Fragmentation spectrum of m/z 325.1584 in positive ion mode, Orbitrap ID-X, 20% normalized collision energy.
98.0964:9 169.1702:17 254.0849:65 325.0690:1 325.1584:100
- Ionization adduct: [M+H]+
- Candidate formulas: C16H24N2O3S (+1.1 ppm), C13H25FN2O4S (-2.4 ppm), C11H19F3N6O2 (-3.2 ppm), C10H25N6O2PS (+4.3 ppm), C12H23F2N4O2P (-4.8 ppm); 22 CHNOPSFCl formulas within 5 ppm
- Top-ranked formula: C16H24N2O3S
- Fragment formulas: 254.0849 C12H16NO3S+, 169.1702 C10H21N2+, 98.0964 C6H12N+
- Annotation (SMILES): O=S(=O)(c1ccccc1O)N1CCC(CN2CCCC2)CC1
